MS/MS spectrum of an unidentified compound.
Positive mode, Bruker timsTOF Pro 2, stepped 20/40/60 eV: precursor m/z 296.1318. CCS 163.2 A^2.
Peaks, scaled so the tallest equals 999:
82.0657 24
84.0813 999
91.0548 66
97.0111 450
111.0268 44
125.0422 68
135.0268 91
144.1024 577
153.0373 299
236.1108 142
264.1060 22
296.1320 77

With [M+H]+ as the ion type, we get M = 296.1318 - 1.0073 = 295.1245.
Accurate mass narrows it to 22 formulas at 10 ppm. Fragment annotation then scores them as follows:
C15H21NO3S +1.0 ppm, 100%
C12H22FNO4S -2.8 ppm, 78%
C9H22N5O2PS +4.5 ppm, 96%
C8H18FN7O2S +6.3 ppm, 96%
C13H20F3NOS +9.3 ppm, 70%
The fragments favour C15H21NO3S (+1.0 ppm; RDBE 6).
Fragment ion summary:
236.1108 C13H18NOS+, loss of C2H4O2
153.0373 C8H9OS+, loss of C7H13NO2
144.1024 C7H14NO2+, loss of C8H8OS
97.0111 C5H5S+, loss of C10H17NO3
84.0813 C5H10N+, loss of C10H12O3S
Substructure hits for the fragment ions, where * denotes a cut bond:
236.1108 *C1(C)CCCN1C(=O)CCCc1cccs1
153.0373 *C(=O)CCCc1cccs1
144.1024 *N1CCCC1(C)C(=O)OC
97.0111 *Cc1cccs1
Verdict: methyl 2-methyl-1-[4-(thiophen-2-yl)butanoyl]pyrrolidine-2-carboxylate, formula C15H21NO3S, SMILES COC(=O)C1(C)CCCN1C(=O)CCCc1cccs1.
Can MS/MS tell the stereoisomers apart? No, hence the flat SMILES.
